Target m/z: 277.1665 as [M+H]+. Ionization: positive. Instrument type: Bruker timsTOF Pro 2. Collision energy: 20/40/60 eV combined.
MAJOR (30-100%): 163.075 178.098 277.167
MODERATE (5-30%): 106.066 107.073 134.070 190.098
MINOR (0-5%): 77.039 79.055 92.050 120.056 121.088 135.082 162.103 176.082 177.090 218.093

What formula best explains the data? C14H20N4O2
Identify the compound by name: N-(propan-2-yl)-2-({1,4,6-trimethyl-1H-pyrazolo[3,4-b]pyridin-3-yl}oxy)acetamide
Structure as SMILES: Cc1cc(C)c2c(OCC(=O)NC(C)C)nn(C)c2n1
